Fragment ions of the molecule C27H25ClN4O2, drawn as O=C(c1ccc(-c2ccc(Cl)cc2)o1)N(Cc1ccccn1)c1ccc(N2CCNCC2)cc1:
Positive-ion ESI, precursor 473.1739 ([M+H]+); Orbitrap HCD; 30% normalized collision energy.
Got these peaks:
mz,intensity,formula
147.092,6,C9H11N2+
161.071,10,
176.118,4,C10H14N3+
202.097,3,C11H12N3O+
203.105,42,
205.005,31,C11H6ClO2+
226.134,4,C14H16N3+
252.113,3,C15H14N3O+
267.160,5,C16H19N4+
268.168,79,
295.156,100,C17H19N4O+
339.089,40,C19H16ClN2O2+
380.116,2,C21H19ClN3O2+
381.124,45,C21H20ClN3O2+
473.173,8,C27H26ClN4O2+
